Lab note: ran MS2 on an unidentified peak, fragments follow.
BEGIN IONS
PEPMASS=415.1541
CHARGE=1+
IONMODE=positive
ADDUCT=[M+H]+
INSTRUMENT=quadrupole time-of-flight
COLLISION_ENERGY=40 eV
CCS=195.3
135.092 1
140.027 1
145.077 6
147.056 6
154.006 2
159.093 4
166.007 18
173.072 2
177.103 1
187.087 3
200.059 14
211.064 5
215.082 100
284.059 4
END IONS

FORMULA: C21H23ClN4O3
SMILES: CCNC(=O)c1ccc(Cl)cc1NCC(=O)N1c2ccccc2NC(=O)CC1C
